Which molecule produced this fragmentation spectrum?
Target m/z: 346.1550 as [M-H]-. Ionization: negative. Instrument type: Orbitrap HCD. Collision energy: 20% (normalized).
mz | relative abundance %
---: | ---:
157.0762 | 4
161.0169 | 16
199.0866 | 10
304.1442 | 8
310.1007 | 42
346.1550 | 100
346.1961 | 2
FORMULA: C21H21N3O2
SMILES: CC(=O)Nc1cc(C(=O)NC(C)c2ccccc2)c2ccc(C)nc2c1
NAME: 7-ACETAMIDO-2-METHYL-N-(1-PHENYLETHYL)QUINOLINE-5-CARBOXAMIDE
